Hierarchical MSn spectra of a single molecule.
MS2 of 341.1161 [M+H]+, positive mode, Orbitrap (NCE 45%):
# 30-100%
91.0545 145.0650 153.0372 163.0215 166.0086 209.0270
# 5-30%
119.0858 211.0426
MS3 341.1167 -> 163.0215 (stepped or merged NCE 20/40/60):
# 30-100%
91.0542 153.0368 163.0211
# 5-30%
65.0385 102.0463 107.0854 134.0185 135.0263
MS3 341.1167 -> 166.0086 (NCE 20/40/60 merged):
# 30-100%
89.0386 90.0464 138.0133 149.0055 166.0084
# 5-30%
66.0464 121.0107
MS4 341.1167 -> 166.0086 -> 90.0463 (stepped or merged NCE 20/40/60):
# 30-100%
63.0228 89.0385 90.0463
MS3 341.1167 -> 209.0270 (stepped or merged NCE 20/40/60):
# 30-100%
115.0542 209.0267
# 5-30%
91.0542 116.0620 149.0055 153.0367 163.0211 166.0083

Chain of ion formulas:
C15H21N2O5S+ -(C6H14N2O4)-> C9H7OS+
C15H21N2O5S+ -(C7H15N2O3)-> C8H6O2S+
C15H21N2O5S+ -(C5H12N2O2)-> C10H9O3S+
formula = C15H20N2O5S
smiles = O=C1CCN(S(=O)(=O)c2cc(C(=O)O)ccc2C(C)C)CCN1
